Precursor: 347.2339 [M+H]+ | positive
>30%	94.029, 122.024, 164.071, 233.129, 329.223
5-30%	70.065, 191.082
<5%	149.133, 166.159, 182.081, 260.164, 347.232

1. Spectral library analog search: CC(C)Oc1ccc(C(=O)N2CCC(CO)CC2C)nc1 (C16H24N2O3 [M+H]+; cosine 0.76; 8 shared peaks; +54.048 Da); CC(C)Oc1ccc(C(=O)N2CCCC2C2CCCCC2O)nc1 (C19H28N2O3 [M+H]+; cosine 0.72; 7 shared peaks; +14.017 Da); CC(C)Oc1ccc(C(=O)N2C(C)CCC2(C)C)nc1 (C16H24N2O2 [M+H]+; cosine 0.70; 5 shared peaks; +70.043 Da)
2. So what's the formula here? C20H30N2O3
3. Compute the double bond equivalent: 7
4. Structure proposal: C1CCN(C(=O)c2ccc(OC(C)C)cn2)C1C1CCCCC1(C)O
5. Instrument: Bruker timsTOF Pro 2
6. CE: 20/40/60 eV combined
7. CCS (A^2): 189.3
